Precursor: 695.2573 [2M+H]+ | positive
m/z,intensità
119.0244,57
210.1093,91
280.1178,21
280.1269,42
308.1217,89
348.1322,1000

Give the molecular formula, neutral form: C18H16F3N3O
Q: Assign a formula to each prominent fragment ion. 348.1322 C18H17F3N3O+; 210.1093 C12H14F2N+; 119.0244 C6H3N2O+
SMILES: N#Cc1cc(C(=O)N2CCCC(c3cccc(C(F)(F)F)c3)C2)c[nH]1
Instrument: Bruker timsTOF Pro 2
Energy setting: stepped 20/40/60 eV
CCS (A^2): 249.7
